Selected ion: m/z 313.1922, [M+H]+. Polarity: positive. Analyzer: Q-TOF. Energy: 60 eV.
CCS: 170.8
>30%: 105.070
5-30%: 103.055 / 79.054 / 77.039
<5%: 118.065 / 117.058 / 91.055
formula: C19H24N2O2
groups: methoxy, urea, benzene ring
smiles: COCc1ccccc1CNC(=O)N(C)Cc1ccccc1C
